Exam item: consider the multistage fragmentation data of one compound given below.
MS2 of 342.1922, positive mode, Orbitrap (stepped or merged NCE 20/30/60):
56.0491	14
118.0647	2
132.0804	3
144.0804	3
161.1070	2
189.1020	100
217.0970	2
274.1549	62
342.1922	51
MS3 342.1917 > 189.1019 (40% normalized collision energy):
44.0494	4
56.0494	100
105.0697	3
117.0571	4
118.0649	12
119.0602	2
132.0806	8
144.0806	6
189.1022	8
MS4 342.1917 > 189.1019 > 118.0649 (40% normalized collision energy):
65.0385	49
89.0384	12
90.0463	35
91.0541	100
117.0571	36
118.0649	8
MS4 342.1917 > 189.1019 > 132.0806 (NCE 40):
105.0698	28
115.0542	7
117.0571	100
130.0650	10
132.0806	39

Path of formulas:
C18H24N5O2+ -(C7H11N3O)-> C11H13N2O+ -(C3H5NO)-> C8H8N+
C18H24N5O2+ -(C7H11N3O)-> C11H13N2O+ -(C2H3NO)-> C9H10N+
Adduct: [M+H]+
Formula: C18H23N5O2
Smiles: n1ccn(CCCNC(=O)CN2CCN(c3ccc(C)cc3)C2=O)c1
